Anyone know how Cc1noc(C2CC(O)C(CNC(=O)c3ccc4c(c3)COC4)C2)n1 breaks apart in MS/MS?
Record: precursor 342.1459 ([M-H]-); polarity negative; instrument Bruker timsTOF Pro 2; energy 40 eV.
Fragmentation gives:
S over 30% at m/z 162.056 [C9H8NO2-].
M 5 to 30% at m/z 107.050 [C7H7O-],119.051 [C8H7O-],123.055 [C6H7N2O-],146.049 [C8H6N2O-],342.146 [C18H20N3O4-].
W up to 5% at m/z 95.051 [C6H7O-],96.032,131.061 [C8H7N2-].
